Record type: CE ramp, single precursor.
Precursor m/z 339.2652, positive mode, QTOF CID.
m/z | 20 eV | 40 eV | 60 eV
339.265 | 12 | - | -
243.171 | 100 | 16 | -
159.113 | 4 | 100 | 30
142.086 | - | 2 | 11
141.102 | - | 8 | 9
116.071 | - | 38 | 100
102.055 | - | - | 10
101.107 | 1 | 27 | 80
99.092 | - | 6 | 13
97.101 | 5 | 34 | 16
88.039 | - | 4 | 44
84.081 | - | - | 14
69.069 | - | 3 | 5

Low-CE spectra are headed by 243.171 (C12H23N2O3+); high-CE spectra are headed by 116.071 (C5H10NO2+).
1. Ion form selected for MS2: [M+H]+
2. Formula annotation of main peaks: 243.171 C12H23N2O3+; 159.113 C7H15N2O2+; 142.086 C7H12NO2+; 116.071 C5H10NO2+; 101.107 C5H13N2+; 99.092 C5H11N2+; 97.101 C7H13+; 88.039 C3H6NO2+
3. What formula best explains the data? C19H34N2O3
4. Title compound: 2,2-dimethyl-1-(4-{2-[(2-methylcyclohexyl)oxy]acetyl}-1,4-diazepan-1-yl)propan-1-one
5. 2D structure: CC1CCCCC1OCC(=O)N1CCCN(C(=O)C(C)(C)C)CC1
